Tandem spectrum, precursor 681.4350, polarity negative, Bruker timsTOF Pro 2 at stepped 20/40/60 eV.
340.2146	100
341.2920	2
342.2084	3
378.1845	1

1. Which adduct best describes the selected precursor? [2M-H]-
2. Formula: C19H27N5O
3. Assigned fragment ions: 340.2146 C19H26N5O-
